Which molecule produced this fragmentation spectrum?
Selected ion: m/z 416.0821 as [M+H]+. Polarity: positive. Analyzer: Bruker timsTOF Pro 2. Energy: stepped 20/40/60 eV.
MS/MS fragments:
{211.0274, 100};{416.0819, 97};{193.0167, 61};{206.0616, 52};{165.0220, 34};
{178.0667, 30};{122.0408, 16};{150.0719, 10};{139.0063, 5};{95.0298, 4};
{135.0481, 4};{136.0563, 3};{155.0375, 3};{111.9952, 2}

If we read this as [M+H]+, the neutral should be 416.0821 - 1.0073 = 415.0748 Da.
Neutral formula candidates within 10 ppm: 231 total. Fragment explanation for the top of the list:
C17H16ClF2N3O5 +0.4 ppm, 100%
C16H16F2N3O6P +0.8 ppm, 100%
C15H18ClF4N3O2S +0.9 ppm, 100%
C20H15ClFN3O4 +3.2 ppm, 100%
Candidates C20H15ClFN3O4 and C17H16ClF2N3O5 explain the spectrum equally; C20H15ClFN3O4 is correct (+3.2 ppm, RDBE 14).
Going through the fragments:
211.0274 C9H8ClN2O2+, loss of C11H8FNO2
206.0616 C11H9FNO2+, loss of C9H7ClN2O2
193.0167 C9H6ClN2O+, loss of C11H10FNO3
178.0667 C10H9FNO+, loss of C10H7ClN2O3
150.0719 C9H9FN+, loss of C11H7ClN2O4
135.0481 C8H6FN+, loss of C12H10ClN2O4
122.0408 C7H5FN+, loss of C13H11ClN2O4
95.0298 C6H4F+, loss of C14H12ClN3O4
Name: {7-chloro-4-oxo-4H-pyrido[1,2-a]pyrimidin-2-yl}methyl 1-(4-fluorophenyl)-2-oxopyrrolidine-3-carboxylate; Formula: C20H15ClFN3O4; SMILES: O=C(OCc1cc(=O)n2cc(Cl)ccc2n1)C1CCN(c2ccc(F)cc2)C1=O
